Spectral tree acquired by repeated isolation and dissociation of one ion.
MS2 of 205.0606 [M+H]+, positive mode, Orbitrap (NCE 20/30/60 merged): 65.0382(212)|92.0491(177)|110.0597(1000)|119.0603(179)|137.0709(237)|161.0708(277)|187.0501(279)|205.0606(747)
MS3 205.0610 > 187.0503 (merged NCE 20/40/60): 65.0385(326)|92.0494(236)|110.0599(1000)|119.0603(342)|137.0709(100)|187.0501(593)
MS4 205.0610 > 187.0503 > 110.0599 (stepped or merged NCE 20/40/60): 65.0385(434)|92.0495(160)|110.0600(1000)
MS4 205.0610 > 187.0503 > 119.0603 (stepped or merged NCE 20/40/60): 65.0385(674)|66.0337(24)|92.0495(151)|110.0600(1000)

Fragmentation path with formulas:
C10H9N2O3+ -(H2O)-> C10H7N2O2+ -(C3O2)-> C7H7N2+
- What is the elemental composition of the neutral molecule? C10H8N2O3
- Structure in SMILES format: Cc1ccc2ncc(C(=O)O)c(=O)n2c1
- Proper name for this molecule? 7-methyl-4-oxo-4H-pyrido[1,2-a]pyrimidine-3-carboxylic acid
